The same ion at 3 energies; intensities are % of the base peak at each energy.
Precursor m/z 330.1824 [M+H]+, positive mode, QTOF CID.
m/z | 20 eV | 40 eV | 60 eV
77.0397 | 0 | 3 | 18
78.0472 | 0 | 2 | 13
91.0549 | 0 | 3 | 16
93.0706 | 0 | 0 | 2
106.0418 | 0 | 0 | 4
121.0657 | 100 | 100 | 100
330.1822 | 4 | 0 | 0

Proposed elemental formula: C18H23N3O3. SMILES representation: COc1ccc(Cn2ccc(NC(=O)C3(O)CCCCC3)n2)cc1.
